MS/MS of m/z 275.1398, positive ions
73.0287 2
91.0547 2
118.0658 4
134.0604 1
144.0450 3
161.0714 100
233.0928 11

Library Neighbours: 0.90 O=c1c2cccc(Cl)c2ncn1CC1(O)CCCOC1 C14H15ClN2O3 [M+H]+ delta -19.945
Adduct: [M+H]+
Formula: C15H18N2O3
Groups: ester, benzene ring, pyrimidine
Smiles: Cc1cccc2c(=O)n(CCC(=O)OC(C)C)cnc12
Instrument: Bruker timsTOF Pro 2
Collision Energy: 40 eV
Ccs: 164.4
